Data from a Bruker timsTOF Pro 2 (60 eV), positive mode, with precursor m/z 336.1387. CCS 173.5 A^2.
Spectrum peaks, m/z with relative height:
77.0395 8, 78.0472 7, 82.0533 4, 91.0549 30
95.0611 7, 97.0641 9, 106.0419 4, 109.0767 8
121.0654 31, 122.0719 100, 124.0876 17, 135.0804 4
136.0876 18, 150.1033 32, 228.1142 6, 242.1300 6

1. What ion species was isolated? [M+H]+
2. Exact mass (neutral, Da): 335.1304
3. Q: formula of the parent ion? C16H22N3O3S+
4. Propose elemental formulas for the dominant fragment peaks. 150.1033 C8H12N3+; 122.0719 C6H8N3+; 121.0654 C8H9O+
5. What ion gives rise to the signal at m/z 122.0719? C6H8N3+
6. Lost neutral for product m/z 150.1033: C8H10O3S
7. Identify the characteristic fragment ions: 91.0549 = benzyl/tropylium; 77.0395 = phenyl
8. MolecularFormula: C16H21N3O3S
9. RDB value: 8
10. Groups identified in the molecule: methoxy, benzene ring
11. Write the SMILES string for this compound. n1(C)c(CS(=O)(=O)Cc2cccc(OC)c2)nnc1C1CCC1
12. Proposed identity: 3-cyclobutyl-5-{[(3-methoxyphenyl)methanesulfonyl]methyl}-4-methyl-4H-1,2,4-triazole
